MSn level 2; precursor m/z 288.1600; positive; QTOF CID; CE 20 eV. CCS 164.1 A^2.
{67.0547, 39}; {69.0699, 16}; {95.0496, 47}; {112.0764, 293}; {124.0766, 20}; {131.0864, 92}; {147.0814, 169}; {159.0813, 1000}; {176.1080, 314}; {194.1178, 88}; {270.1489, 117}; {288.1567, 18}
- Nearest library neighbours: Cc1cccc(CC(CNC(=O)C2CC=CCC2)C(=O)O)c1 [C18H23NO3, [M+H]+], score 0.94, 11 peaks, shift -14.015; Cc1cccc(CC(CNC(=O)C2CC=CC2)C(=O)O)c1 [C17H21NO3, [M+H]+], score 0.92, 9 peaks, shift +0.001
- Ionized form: [M+H]+
- Which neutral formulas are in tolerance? C17H21NO3 (+2.0 ppm), C15H23F2NS (+2.8 ppm), C7H22FN7O2S (-4.3 ppm), C10H18FN7O2 (+7.4 ppm); 16 CHNOPSFCl formulas within 10 ppm
- Predicted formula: C17H21NO3
- Precursor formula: C17H22NO3+
- Interpreted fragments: 176.1080 C11H14NO+; 159.0813 C11H11O+; 112.0764 C6H10NO+
- Candidate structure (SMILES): Cc1ccccc1CC(CNC(=O)C1CC=CC1)C(=O)O
